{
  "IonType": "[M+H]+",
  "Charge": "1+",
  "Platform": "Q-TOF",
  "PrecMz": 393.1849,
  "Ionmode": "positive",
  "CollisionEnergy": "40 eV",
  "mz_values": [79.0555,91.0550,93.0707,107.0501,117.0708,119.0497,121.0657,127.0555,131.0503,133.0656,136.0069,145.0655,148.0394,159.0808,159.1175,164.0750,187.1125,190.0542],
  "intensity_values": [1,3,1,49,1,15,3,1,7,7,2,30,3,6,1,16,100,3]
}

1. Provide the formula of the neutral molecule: C20H28N2O4S
2. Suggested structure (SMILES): CC1CCS(=O)(=O)CCN1C(=O)NC1CC2(CCCC2)Oc2ccccc21
